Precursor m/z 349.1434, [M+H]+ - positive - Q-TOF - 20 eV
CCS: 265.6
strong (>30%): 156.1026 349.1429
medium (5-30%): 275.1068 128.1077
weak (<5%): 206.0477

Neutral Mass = 348.1353
Candidate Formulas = C17H21ClN4O2 (+2.4 ppm), C15H25FN2O2S2 (+5.7 ppm), C20H19F3O2 (+6.9 ppm); 81 CHNOPSFCl formulas within 10 ppm
Formula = C17H21ClN4O2
Smiles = CCOC(=O)C1CCCN1Cc1nnc(-c2ccc(Cl)cc2)n1C
